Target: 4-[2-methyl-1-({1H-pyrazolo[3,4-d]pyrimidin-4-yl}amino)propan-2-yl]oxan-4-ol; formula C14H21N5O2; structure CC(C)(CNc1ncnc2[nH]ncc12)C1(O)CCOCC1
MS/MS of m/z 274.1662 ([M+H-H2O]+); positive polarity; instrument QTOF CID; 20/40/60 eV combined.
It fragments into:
148.062:100.0,
274.167:71.5,
136.061:33.6,
119.036:26.0,
122.061:5.0,
176.096:4.3,
95.084:3.6,
162.092:3.4,
67.055:3.1,
93.071:2.5,
218.074:2.3,
247.081:2.3,
93.075:2.2,
95.062:2.0
CCS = 162.3
